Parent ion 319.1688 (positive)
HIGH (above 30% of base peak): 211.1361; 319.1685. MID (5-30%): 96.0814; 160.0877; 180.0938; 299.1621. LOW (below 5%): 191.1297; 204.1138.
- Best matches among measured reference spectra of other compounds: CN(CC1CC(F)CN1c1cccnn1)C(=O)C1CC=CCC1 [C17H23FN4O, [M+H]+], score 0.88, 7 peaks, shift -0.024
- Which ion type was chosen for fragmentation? [M+H]+
- Give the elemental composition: C15H19FN6O
- Which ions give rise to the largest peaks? 299.1621 C15H19N6O+; 211.1361 C10H16FN4+; 191.1297 C10H15N4+; 180.0938 C9H11FN3+; 96.0814 C6H10N+
- Best-matching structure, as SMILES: CN(CC1CC(F)CN1c1cccnn1)C(=O)Cc1ccn[nH]1
- Which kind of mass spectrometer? Bruker timsTOF Pro 2
- Energy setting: 20 eV
- CCS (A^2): 170.4
